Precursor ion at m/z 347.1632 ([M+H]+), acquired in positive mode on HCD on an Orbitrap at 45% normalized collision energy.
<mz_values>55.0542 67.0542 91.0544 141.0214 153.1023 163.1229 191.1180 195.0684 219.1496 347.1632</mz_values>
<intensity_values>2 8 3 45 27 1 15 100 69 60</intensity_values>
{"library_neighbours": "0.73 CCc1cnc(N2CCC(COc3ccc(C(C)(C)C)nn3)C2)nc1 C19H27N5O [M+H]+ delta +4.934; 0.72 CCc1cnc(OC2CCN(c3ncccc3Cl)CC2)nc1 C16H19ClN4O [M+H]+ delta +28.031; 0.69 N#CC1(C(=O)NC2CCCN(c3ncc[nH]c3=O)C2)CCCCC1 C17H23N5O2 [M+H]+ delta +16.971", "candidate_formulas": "C18H23ClN4O (-0.3 ppm), C18H22F4O2 (+1.0 ppm), C21H24F2S (-2.2 ppm), C14H29F2O3PS (+4.7 ppm), C16H22N6OS (-4.8 ppm); 33 CHNOPSFCl formulas within 5 ppm", "formula": "C18H23ClN4O", "rdbe": "9", "smiles": "CC(C)(C)c1ccc(=O)n(C2CCN(c3ccncc3Cl)CC2)n1"}
